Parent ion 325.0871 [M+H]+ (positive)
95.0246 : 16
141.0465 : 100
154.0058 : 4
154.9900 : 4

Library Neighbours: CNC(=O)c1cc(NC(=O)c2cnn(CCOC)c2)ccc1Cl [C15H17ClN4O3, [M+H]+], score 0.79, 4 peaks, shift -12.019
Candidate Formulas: C17H15F3OS (+0.8 ppm), C14H14ClFN4O2 (+2.8 ppm), C17H18F2S2 (-6.1 ppm), C13H15F3O6 (-6.9 ppm), C15H9FN6O2 (+8.4 ppm); 85 CHNOPSFCl formulas within 10 ppm
Formula: C14H14ClFN4O2
Precursor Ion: C14H15ClFN4O2+
Smiles: CNC(=O)c1ccc(NC(=O)c2cnn(CCF)c2)cc1Cl
Instrument: Bruker timsTOF Pro 2
Collision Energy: 40 eV
Ccs: 180.7
